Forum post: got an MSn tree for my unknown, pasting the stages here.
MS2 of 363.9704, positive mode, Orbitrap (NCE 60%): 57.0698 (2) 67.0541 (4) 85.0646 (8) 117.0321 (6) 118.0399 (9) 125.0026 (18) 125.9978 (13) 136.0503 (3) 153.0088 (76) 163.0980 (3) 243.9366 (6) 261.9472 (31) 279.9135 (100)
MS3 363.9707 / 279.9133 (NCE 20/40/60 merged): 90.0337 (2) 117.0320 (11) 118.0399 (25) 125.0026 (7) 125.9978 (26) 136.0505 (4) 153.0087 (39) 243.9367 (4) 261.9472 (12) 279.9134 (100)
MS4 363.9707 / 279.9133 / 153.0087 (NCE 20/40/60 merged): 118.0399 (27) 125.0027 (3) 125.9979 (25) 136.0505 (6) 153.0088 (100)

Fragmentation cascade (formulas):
C11H12ClIN3O+, minus C5H8O gives C6H4ClIN3+, minus I gives C6H4ClN3+
Adduct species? [M+H]+. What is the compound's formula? C11H11ClIN3O. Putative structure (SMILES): Clc1ccc2c(n1)c(I)nn2C1CCCCO1.
